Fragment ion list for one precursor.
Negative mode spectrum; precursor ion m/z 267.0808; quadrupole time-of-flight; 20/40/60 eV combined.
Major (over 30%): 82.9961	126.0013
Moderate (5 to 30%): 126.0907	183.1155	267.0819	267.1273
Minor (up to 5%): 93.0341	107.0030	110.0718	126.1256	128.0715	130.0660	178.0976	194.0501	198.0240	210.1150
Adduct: [M-H]-
Neutral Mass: 268.0882
Precursor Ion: C12H15N2O3S-
Fragments: 126.0907 C7H12NO-; 126.0013 C5H4NOS-; 82.9961 C4H3S-
Formula: C12H16N2O3S
Rdbe: 6
Groups: amide, morpholine, thiophene
Smiles: O=C(NCCC(=O)N1CCOCC1)c1cccs1
